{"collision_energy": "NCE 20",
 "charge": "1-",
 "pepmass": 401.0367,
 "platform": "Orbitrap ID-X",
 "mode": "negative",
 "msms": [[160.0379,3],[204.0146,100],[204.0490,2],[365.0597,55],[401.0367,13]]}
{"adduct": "[M+Cl]-", "formula": "C14H17F3N2O2S2", "smiles": "O=C(NCC1(O)CSCCSC1)Nc1ccc(C(F)(F)F)cc1"}
